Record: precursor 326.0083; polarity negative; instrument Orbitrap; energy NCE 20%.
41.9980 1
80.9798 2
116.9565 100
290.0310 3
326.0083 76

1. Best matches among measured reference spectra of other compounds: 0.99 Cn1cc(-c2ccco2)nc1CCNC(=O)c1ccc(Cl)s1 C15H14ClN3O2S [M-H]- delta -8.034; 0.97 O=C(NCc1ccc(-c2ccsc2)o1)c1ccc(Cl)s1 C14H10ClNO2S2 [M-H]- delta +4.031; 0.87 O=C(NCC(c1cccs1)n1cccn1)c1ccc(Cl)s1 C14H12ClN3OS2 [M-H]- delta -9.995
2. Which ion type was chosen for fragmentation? [M-H]-
3. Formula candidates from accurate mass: C14H14ClNO2S2 (+0.4 ppm), C12H7F6NOS (+1.0 ppm), C7H11ClF4N3O3P (-2.1 ppm), C15HF4N5 (-3.8 ppm), C10H12F2NO5PS (+4.3 ppm); 48 CHNOPSFCl formulas within 5 ppm
4. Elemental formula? C14H14ClNO2S2
5. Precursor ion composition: C14H13ClNO2S2-
6. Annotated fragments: 116.9565 C4H2ClS-
7. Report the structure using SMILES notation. O=C(NC1(c2cccs2)CCOCC1)c1ccc(Cl)s1
